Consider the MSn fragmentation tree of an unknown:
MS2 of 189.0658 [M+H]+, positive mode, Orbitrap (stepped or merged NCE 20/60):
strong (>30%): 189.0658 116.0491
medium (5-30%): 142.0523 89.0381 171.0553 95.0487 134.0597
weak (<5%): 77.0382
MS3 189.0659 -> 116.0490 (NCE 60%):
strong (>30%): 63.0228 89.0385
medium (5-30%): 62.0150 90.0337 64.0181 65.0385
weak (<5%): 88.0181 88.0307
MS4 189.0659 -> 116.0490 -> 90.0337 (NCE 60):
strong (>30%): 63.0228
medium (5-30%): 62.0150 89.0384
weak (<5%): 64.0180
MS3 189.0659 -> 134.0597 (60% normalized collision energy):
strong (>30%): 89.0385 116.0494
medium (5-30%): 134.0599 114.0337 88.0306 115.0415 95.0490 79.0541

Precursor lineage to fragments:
C10H9N2O2+ -(C2HNO)-> C8H8NO+
{"formula": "C10H8N2O2", "smiles": "O=C(O)c1ccn(-c2ccccc2)n1", "name": "1-phenyl-1H-pyrazole-3-carboxylic acid"}
